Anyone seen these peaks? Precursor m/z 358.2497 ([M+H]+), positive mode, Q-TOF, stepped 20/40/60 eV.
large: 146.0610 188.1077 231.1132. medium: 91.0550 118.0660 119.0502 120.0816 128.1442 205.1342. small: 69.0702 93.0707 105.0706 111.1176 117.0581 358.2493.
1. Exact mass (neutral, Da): 357.2416
2. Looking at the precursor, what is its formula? C21H32N3O2+
3. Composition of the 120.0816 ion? C8H10N+
4. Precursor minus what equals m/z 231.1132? C8H17N
5. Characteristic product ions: 91.0550 = benzyl/tropylium
6. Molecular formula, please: C21H31N3O2
7. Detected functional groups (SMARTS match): amide; urea; benzene ring
8. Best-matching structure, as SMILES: CC1CCC(NC(=O)NCCCC(=O)N2Cc3ccccc3C2)CC1C
